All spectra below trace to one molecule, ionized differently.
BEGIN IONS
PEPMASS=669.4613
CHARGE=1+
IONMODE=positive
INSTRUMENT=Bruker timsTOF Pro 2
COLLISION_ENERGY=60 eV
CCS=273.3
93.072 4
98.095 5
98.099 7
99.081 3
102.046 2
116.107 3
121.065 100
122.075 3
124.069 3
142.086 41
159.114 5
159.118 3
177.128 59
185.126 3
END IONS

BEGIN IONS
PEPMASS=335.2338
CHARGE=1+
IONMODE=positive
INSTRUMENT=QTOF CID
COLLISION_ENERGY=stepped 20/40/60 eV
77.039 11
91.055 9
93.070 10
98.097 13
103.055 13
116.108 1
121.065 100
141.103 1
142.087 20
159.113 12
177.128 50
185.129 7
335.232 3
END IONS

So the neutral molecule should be 334.2270 from 669.4613 as [2M+H]+; 334.2265 from 335.2338 as [M+H]+.
1. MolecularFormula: C19H30N2O3
2. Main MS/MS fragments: from the [M+H]+ precursor, 177.128 C12H17O+, 142.087 C7H12NO2+, 121.065 C8H9O+, 103.055 C8H7+, 98.097 C6H12N+
3. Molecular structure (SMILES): CC(C)COc1ccc(C(C)NC(=O)N2CCC(C(C)O)C2)cc1
